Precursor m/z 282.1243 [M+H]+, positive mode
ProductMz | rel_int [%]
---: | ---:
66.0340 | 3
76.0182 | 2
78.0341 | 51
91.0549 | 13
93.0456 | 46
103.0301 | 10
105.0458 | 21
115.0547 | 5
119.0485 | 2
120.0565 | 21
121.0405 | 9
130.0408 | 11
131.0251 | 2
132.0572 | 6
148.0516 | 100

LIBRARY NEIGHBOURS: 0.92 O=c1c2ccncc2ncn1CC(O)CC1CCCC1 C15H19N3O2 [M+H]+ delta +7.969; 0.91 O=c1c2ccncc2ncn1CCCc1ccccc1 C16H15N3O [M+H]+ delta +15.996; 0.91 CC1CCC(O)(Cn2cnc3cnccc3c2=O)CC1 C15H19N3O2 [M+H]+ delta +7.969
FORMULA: C16H15N3O2
DIAGNOSTIC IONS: 91.0549 = benzyl/tropylium
SMILES: O=c1c2ccncc2ncn1CC(O)Cc1ccccc1
INSTRUMENT: Bruker timsTOF Pro 2
COLLISION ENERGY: 60 eV
CCS: 170.3
